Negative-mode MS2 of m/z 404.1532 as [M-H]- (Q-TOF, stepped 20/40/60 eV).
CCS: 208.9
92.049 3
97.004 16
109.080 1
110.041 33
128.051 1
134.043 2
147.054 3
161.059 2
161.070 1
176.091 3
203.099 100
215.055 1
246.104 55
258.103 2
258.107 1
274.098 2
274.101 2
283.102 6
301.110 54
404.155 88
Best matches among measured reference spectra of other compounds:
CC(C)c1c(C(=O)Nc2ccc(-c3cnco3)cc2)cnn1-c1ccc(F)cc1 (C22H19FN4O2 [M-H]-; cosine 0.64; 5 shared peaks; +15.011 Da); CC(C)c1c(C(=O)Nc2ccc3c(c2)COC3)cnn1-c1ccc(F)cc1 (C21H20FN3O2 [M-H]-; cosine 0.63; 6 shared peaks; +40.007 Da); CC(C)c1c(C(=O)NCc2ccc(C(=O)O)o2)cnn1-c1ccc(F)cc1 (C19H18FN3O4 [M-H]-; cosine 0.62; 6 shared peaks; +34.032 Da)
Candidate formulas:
C22H20FN5O2 (+0.9 ppm), C15H33FNO4PS2 (+7.9 ppm), C14H27F4N5S2 (-9.7 ppm); 119 CHNOPSFCl formulas within 10 ppm
What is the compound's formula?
C22H20FN5O2
Q: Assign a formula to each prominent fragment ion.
246.104 C13H13FN3O-; 203.099 C12H12FN2-
Compound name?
1-(4-fluorophenyl)-N-[(3-phenyl-1,2,4-oxadiazol-5-yl)methyl]-5-(propan-2-yl)-1H-pyrazole-4-carboxamide
Proposed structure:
c1ccccc1-c1noc(CNC(=O)c2cnn(-c3ccc(F)cc3)c2C(C)C)n1
